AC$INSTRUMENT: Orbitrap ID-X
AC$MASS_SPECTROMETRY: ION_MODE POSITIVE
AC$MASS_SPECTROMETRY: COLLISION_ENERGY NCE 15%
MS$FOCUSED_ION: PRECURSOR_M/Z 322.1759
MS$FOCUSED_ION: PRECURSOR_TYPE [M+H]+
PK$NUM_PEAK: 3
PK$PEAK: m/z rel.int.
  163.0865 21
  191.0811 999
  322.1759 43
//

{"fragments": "191.0811 C10H11N2O2+", "formula": "C16H23N3O4", "groups": "carboxylic acid; amide", "smiles": "CC(C)CC(NC(=O)Cn1nc2c(cc1=O)CCCC2)C(=O)O"}
